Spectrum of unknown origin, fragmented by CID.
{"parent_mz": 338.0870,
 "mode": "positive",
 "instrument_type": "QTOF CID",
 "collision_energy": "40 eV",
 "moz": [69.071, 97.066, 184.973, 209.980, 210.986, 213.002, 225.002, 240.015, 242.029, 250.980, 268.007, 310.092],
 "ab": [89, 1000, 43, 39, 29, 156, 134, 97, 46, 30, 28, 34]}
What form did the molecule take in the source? [M+H]+. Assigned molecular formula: C15H20BrN3O. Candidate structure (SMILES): CCC1(C(=O)N2CCCC(c3ncc(Br)cn3)C2)CC1.
